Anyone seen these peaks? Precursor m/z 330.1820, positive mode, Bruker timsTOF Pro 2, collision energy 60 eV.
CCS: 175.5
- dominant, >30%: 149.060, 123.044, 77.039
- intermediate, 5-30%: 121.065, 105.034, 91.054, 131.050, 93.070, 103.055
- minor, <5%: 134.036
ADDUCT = [M+H]+
FORMULA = C18H23N3O3
SMILES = Cc1cnn(CC2CN(Cc3ccc4c(c3)OCCO4)CCO2)c1
NAME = 4-[(2,3-dihydro-1,4-benzodioxin-6-yl)methyl]-2-[(4-methyl-1H-pyrazol-1-yl)methyl]morpholine
